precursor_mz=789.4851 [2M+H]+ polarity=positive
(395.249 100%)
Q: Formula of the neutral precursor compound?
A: C20H34N4O2S
Q: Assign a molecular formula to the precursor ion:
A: C40H69N8O4S2+
Q: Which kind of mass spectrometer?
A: Bruker timsTOF Pro 2
Q: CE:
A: 20 eV
Q: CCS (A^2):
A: 274.5
